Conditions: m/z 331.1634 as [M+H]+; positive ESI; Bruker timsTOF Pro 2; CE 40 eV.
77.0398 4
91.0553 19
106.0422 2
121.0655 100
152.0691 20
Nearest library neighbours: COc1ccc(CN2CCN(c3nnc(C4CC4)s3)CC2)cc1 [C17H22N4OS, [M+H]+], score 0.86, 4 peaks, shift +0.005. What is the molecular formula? C16H21F3N2O2. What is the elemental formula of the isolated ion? C16H22F3N2O2+. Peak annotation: 152.0691 C6H9F3N+. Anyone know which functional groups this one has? amide; methoxy; secondary amine; benzene ring; piperidine; trifluoromethyl. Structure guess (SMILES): c1(CNC2CCC(C(F)(F)F)N(C(C)=O)C2)cccc(OC)c1.
